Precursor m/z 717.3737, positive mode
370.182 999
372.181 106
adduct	[2M+Na]+
neutral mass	347.1919
formula	C20H29NO2S
instrument	Bruker timsTOF Pro 2
collision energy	stepped 20/40/60 eV
ccs	263.8
